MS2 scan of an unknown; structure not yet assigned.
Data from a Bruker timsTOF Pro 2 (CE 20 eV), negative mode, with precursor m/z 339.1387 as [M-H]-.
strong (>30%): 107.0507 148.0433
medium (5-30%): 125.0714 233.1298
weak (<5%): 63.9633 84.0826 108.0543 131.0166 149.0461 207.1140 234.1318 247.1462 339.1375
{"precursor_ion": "C16H23N2O4S-", "fragments": "233.1298 C13H17N2O2-, 148.0433 C5H10NO2S-, 107.0507 C7H7O-", "formula": "C16H24N2O4S", "smiles": "Cc1ccc(OC(C)CNC(=O)N2CCS(=O)(=O)CC2C)cc1"}
